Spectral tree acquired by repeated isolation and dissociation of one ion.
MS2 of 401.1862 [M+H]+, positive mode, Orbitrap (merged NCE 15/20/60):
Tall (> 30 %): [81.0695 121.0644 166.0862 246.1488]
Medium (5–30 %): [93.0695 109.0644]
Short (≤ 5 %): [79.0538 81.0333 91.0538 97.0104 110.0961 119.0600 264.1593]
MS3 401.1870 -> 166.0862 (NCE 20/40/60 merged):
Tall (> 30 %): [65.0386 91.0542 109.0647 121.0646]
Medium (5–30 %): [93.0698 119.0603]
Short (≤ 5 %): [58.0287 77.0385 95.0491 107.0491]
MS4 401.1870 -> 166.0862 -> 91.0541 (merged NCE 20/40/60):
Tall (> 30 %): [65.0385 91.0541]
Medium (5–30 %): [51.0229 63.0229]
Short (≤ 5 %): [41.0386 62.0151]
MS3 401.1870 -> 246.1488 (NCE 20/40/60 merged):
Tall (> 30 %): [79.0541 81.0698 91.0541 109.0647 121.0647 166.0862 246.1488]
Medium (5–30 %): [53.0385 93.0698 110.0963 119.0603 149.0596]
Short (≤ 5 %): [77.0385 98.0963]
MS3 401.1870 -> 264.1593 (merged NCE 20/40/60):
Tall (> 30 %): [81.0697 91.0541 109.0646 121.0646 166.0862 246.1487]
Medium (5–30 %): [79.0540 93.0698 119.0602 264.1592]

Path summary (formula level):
C22H26FN2O4+ -(C13H14FNO2)-> C9H12NO2+ -(C2H5NO2)-> C7H7+
C22H26FN2O4+ -(C7H6FNO2)-> C15H20NO2+
C22H26FN2O4+ -(C7H4FNO)-> C15H22NO3+
Elemental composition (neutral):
C22H25FN2O4
Report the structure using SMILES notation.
Cc1cccc(OCC(=O)NC2CCCC(OC(=O)Nc3ccc(F)cc3)C2)c1
